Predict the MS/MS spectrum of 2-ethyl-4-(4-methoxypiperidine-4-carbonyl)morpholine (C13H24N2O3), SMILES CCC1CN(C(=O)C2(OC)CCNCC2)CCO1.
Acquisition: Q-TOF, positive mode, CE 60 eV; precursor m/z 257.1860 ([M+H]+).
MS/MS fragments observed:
80.0504 65 C5H6N+
82.0656 76 C5H8N+
83.0497 48 C5H7O+
85.0655 100 C5H9O+
99.0686 19 C5H9NO+
110.0604 42 C6H8NO+
112.0756 23 C6H10NO+
116.1075 22 C6H14NO+
CCS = 160.4
